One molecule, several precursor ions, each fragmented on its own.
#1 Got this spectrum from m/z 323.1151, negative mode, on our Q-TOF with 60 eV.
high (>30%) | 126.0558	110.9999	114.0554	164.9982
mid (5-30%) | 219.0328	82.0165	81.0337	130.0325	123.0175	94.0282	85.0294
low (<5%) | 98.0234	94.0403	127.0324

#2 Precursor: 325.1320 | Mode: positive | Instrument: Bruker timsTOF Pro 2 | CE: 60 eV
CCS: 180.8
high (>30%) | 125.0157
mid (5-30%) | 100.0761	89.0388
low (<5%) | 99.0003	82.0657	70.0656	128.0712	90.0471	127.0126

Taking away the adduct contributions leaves 324.1224 from 323.1151 as [M-H]-; 324.1247 from 325.1320 as [M+H]+.
formula	C16H21ClN2O3
fragments	from the [M-H]- precursor, 219.0328 C11H8ClN2O-, 164.9982 C8H4ClNO-, 126.0558 C6H8NO2-, 114.0554 C5H8NO2-, 110.9999 C6H4Cl-
smiles	CCC(NC(=O)CN1CCCC1C(=O)O)c1ccc(Cl)cc1
